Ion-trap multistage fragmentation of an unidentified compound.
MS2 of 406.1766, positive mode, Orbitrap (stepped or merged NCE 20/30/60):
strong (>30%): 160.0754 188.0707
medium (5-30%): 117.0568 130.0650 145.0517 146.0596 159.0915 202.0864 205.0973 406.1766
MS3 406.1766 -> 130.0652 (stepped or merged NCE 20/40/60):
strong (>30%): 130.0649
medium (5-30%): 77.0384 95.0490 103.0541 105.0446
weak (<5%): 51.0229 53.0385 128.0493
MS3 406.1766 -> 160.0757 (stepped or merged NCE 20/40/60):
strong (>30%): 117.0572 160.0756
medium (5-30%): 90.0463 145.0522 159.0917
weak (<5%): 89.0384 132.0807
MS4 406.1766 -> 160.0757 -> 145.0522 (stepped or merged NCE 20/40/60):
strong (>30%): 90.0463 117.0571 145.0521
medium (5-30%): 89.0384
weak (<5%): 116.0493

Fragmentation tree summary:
C23H24N3O4+ -(C14H16N2O4)-> C9H8N+
C23H24N3O4+ -(C13H14N2O3)-> C10H10NO+ -(CH3)-> C9H7NO+
Identify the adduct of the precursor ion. [M+H]+
Best-fit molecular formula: C23H23N3O4
Canonical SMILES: c1cc2cc(OC)ccc2n1CCC(=O)NC(Cc1c[nH]c2ccccc12)C(=O)O
